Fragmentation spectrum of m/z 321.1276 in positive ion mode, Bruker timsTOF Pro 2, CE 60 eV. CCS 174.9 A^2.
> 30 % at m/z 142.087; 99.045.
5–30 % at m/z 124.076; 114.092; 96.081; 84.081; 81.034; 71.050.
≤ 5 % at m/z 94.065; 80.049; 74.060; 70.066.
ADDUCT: [M+H]+
FRAGMENTS: 142.087 C7H12NO2+, 99.045 C5H7O2+, 96.081 C6H10N+, 84.081 C5H10N+, 71.050 C4H7O+
DIAGNOSTIC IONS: 84.081 = tetrahydropyridinium (piperidine type)
FORMULA: C16H20N2O3S
RDBE: 8
SMILES: O=C(O)C1CCCN(CC(=O)N2CCSc3ccccc32)C1
